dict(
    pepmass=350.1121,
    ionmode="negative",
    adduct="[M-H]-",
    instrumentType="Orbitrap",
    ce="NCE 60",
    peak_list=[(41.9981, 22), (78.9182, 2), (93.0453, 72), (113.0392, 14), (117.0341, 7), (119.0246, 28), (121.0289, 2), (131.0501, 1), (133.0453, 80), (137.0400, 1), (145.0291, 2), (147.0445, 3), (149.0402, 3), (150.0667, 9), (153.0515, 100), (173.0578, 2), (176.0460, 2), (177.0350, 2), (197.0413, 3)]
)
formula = C17H16F3N3O2
smiles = CNC(=O)c1ccc(NC(=O)C(C)c2ccc(C(F)(F)F)cc2)nc1
